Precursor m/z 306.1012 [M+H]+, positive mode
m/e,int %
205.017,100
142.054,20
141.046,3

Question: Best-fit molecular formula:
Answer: C15H16ClN3O2
Question: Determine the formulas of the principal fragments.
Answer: 205.017 C10H6ClN2O+
Question: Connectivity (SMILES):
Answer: COCC1(NC(=O)c2ccn(-c3ccc(Cl)cc3)n2)CC1
Question: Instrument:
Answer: Bruker timsTOF Pro 2
Question: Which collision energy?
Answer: 40 eV
Question: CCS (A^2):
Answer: 173.9
